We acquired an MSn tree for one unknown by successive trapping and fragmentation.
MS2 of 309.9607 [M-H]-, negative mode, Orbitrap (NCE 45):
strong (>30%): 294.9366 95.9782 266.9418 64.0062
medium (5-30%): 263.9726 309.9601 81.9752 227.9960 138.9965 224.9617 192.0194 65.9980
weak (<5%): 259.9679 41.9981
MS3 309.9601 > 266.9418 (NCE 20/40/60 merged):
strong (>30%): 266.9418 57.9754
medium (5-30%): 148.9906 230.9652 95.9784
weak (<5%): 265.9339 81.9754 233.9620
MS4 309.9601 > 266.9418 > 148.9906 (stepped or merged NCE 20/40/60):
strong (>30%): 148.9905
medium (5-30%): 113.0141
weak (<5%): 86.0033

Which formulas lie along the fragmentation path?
C12H6Cl2N3OS- -(C2H3O)-> C10H3Cl2N3S-
What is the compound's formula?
C12H7Cl2N3OS
Deduced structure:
c1(-c2ccc(Cl)cc2Cl)nc(SC)c(C#N)c(=O)[nH]1
Which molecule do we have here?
2-(2,4-dichlorophenyl)-4-hydroxy-6-(methylsulfanyl)-5-pyrimidinecarbonitrile
